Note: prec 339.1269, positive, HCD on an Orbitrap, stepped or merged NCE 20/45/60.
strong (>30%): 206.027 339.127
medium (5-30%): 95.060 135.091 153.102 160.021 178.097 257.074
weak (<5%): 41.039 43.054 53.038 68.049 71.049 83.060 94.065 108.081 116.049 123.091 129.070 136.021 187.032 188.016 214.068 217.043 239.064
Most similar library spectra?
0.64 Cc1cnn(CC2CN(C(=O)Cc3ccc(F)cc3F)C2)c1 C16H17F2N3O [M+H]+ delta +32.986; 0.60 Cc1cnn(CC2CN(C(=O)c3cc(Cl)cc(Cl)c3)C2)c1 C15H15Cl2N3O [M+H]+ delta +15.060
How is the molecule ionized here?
[M+H]+
What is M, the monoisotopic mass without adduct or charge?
338.1201
Possible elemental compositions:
C18H18N4OS (-1.5 ppm), C13H21F2N2O4P (-3.2 ppm), C9H17F2N8O2P (+4.8 ppm); 34 CHNOPSFCl formulas within 5 ppm
Composition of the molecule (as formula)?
C18H18N4OS
What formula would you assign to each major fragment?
257.074 C14H13N2OS+, 178.097 C9H12N3O+, 160.021 C9H6NS+, 135.091 C8H11N2+, 95.060 C5H7N2+
What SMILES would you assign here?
Cc1cnn(CC2CN(C(=O)c3csc(-c4ccccc4)n3)C2)c1
